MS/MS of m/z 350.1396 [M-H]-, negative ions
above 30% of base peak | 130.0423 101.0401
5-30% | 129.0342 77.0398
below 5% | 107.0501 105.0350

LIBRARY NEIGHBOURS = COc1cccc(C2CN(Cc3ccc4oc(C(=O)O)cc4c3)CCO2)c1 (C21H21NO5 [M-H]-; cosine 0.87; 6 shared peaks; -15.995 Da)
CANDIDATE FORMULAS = C21H21NO4 (-0.5 ppm), C8H24Cl2FN9O (+1.1 ppm), C13H26ClN5O2S (-7.7 ppm), C21H22ClN3 (-9.5 ppm); 59 CHNOPSFCl formulas within 10 ppm
FORMULA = C21H21NO4
SMILES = CC1COC(c2ccccc2)CN1Cc1ccc2oc(C(=O)O)cc2c1
INSTRUMENT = Bruker timsTOF Pro 2
COLLISION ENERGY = 60 eV
CCS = 201.3
